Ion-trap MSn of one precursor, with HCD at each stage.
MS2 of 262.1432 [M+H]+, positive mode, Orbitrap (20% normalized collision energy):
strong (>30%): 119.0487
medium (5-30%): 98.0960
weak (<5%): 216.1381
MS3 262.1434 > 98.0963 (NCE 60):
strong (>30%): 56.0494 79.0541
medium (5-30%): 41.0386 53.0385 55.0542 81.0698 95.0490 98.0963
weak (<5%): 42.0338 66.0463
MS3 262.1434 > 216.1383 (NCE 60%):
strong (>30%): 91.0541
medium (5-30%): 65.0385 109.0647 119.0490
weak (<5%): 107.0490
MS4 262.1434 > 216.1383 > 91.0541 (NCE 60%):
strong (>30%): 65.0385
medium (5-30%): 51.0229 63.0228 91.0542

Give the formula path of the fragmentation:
C15H20NO3+ -(C9H8O3)-> C6H12N+
C15H20NO3+ -(CH2O2)-> C14H18NO+ -(C7H11NO)-> C7H7+
Formula: C15H19NO3
Smiles: c1cccc(C)c1C(=O)NC1(C(=O)O)CCCCC1
